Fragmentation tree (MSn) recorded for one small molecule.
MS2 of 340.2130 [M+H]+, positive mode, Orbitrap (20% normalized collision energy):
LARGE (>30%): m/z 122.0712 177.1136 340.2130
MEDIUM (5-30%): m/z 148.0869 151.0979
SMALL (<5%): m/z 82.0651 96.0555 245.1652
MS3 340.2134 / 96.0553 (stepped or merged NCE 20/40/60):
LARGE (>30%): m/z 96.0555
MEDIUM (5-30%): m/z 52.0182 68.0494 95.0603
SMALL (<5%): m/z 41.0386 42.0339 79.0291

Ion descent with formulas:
C19H26N5O+, minus C15H20N2O gives C4H6N3+
Identify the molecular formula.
C19H25N5O
What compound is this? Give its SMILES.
Cc1cc(C)c(NC(=O)CN2CCN(c3cccnn3)CC2)c(C)c1
